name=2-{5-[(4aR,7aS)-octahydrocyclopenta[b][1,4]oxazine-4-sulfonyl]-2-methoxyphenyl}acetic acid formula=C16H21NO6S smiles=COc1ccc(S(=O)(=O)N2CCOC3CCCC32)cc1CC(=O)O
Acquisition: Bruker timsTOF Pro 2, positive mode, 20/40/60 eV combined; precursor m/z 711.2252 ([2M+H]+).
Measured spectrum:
**Abundant (30-100%)** 356.116 [C16H22NO6S+]
**Less abundant (5-30%)** 110.097 [C7H12N+] 126.093 [C7H12NO+] 127.100 [C7H13NO+] 142.087 229.013
**Low abundance (0-5%)** 96.092 [C7H12+] 109.064 [C7H9O+] 133.028 [C8H5O2+]
CCS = 248.7
